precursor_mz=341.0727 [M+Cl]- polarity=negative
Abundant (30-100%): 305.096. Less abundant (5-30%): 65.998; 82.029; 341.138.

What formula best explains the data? C15H18N2O3S. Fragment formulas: 305.096 C15H17N2O3S-, 82.029 C4H4NO-, 65.998 C3NO-. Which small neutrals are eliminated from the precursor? ClH (hydrogen chloride) to 305.096. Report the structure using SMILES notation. Cc1oncc1C(=O)NCC1(c2cccs2)CCOCC1. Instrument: Orbitrap ID-X. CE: NCE 15/20/60 merged.
